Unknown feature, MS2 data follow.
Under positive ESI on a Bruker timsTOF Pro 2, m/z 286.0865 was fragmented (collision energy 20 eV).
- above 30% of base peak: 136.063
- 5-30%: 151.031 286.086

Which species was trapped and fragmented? [M+H]+. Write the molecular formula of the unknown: C14H12ClN5. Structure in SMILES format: Clc1cccc2c1CCC2Nc1ncnc2nc[nH]c12.
